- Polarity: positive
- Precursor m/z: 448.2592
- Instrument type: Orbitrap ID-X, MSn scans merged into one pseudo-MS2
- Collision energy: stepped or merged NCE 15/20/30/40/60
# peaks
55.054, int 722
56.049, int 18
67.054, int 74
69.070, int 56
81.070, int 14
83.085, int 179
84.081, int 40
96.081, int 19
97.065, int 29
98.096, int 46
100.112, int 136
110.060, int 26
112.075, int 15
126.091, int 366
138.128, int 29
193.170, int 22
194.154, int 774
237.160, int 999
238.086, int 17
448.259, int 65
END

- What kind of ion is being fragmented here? [M+H]+
- What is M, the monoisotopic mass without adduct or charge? 447.2522
- Possible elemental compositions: C27H33N3O3 (-0.6 ppm), C21H34N7O2P (+1.7 ppm), C24H40ClF2NS (-4.2 ppm); 45 CHNOPSFCl formulas within 5 ppm
- Which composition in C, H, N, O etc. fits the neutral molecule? C27H33N3O3
- Major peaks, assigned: 237.160 C13H21N2O2+, 194.154 C12H20NO+, 55.054 C4H7+
- Marker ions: 84.081 = tetrahydropyridinium (piperidine type)
- What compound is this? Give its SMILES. CC1CCN(C(=O)C2CCN(C(=O)Nc3cccc(-c4ccc5c(c4)CCO5)c3)CC2)CC1
